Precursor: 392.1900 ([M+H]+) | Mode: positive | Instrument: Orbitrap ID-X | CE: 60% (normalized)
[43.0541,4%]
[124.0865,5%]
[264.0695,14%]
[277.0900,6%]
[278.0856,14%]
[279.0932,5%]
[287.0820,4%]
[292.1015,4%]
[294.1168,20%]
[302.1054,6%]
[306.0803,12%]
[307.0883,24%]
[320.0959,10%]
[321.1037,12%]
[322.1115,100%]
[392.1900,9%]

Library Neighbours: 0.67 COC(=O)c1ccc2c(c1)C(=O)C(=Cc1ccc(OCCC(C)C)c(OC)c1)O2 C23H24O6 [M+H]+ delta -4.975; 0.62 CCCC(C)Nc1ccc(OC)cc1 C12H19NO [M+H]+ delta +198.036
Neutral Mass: 391.1820
Formula: C19H23F2N5O2
Class: Pteridines and derivatives
Name: BI-D1870
Smiles: CN1C(=O)C(C)N(CCC(C)C)c2nc(Nc3cc(F)c(O)c(F)c3)ncc21
